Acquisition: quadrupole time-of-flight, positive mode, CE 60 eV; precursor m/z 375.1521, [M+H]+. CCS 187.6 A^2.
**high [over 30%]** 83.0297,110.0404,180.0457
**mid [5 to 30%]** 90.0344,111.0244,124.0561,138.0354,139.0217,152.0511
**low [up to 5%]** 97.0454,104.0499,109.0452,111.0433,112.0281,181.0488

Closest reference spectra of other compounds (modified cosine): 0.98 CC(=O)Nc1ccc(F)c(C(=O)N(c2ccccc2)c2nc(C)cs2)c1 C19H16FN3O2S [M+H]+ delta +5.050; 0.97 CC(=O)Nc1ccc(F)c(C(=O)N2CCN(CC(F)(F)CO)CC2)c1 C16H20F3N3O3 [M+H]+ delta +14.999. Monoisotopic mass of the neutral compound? 374.1442. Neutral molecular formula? C20H20F2N2O3. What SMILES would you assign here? CC(=O)Nc1ccc(F)c(C(=O)N2CCC(O)(Cc3ccc(F)cc3)C2)c1.
